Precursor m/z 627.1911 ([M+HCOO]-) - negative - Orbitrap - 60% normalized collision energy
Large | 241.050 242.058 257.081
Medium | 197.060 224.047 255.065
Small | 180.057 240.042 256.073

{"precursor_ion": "C28H35O16-", "formula": "C27H34O14", "rdbe": "11", "groups": "phenol, alcohol, methoxy, glycoside, benzene ring", "smiles": "c1cc(OC2OC(CO)C(O)C(O)C2O)c(OC)cc1C=Cc1cc(O)cc(OC2OC(CO)C(O)C(O)C2O)c1", "name": "Gnetifolin K"}
